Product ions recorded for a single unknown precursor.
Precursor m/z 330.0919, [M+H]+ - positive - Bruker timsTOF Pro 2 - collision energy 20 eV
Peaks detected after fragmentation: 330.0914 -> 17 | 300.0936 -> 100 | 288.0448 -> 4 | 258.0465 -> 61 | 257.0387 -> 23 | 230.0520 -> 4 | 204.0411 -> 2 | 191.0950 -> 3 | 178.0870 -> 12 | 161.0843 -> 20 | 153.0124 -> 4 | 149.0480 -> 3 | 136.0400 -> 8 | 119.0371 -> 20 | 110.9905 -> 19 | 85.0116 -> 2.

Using [M+H]+, the arithmetic 330.0919 - 1.0073 gives 329.0846 Da for M.
Accurate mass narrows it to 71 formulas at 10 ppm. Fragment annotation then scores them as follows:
C9H15N9OS2 +1.6 ppm, 92%
C16H15N3O3S +3.7 ppm, 100%
C15H17ClFNO4 +4.9 ppm, 92%
Preferred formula C16H15N3O3S -- +3.7 ppm, RDBE 11, strongest fragment support.
Peak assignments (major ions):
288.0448 C13H10N3O3S+, loss of propene (C3H6)
110.9905 C5H3OS+, loss of C11H13N3O2
Identified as CC(C)Oc1ccc(-c2nonc2NC(=O)c2cccs2)cc1 (molecular formula C16H15N3O3S).
